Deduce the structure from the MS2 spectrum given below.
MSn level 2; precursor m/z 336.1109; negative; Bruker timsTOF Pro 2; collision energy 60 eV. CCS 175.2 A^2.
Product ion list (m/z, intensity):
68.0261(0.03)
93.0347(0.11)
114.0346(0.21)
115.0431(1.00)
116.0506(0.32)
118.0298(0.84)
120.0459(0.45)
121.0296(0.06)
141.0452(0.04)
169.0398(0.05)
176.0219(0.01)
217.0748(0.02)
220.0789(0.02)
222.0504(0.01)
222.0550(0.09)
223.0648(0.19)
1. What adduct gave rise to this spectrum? [M-H]-
2. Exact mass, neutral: 337.1175
3. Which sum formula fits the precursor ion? C17H14N5O3-
4. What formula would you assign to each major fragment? 120.0459 C7H6NO-, 118.0298 C7H4NO-, 116.0506 C8H6N-, 115.0431 C8H5N-, 114.0346 C8H4N-
5. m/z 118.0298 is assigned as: C7H4NO-
6. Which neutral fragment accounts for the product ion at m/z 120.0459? C10H8N4O2
7. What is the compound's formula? C17H15N5O3
8. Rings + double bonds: 13
9. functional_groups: amide; nitro; benzene ring
10. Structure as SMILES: c1cc([N+](=O)[O-])ccc1CN(C)C(=O)c1cccc(-n2ccnn2)c1
11. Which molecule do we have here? N-methyl-N-[(4-nitrophenyl)methyl]-3-(1H-1,2,3-triazol-1-yl)benzamide
